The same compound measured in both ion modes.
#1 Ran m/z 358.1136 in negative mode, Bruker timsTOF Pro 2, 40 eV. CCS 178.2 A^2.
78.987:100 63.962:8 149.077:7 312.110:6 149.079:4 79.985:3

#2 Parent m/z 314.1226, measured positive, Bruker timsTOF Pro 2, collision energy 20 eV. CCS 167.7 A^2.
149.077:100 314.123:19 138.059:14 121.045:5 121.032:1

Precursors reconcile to 313.1154 from 358.1136 as [M+HCOO]-; 313.1153 from 314.1226 as [M+H]+.
Q: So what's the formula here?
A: C15H20FNO3S
Q: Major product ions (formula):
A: from the [M+H]+ precursor, 149.077 C10H10F+, 138.059 C4H12NO2S+, 121.045 C8H6F+
Q: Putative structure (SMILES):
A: CS(=O)(=O)CCCNC(=O)C1(c2ccc(F)cc2)CCC1
